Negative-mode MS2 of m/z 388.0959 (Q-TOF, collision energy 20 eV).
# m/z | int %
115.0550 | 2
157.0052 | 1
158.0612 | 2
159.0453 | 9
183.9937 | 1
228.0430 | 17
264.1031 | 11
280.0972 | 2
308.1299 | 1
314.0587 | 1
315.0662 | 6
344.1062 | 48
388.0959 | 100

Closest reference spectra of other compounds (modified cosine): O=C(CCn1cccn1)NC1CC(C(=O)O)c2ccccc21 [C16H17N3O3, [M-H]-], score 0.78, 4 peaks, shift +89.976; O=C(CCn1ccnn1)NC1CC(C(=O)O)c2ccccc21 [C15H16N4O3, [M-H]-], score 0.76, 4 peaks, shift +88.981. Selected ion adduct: [M-H]-. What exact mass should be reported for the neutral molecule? 389.1030. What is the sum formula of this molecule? C20H20ClNO5. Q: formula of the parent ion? C20H19ClNO5-. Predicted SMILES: CCOc1c(Cl)cc(C(=O)NC2(C(=O)O)Cc3ccccc3C2)cc1OC.
